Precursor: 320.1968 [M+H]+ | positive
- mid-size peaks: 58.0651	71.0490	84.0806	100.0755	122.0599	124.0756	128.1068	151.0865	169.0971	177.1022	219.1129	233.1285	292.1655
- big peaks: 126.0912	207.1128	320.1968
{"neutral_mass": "319.1896", "candidate_formulas": "C17H25N3O3 (-0.2 ppm), C15H27F2N3S (+0.5 ppm), C10H25N9OS (-2.4 ppm), C11H26N7O2P (+3.0 ppm), C14H26FN3O4 (-3.8 ppm); 8 CHNOPSFCl formulas within 5 ppm", "formula": "C17H25N3O3", "fragments": "233.1285 C13H17N2O2+; 207.1128 C11H15N2O2+; 126.0912 C7H12NO+; 124.0756 C7H10NO+; 71.0490 C4H7O+", "smiles": "O=C(c1noc2c1CCCC2)N1CCCN(C2CCOC2)CC1", "instrument": "Orbitrap ID-X", "collision_energy": "NCE 45"}
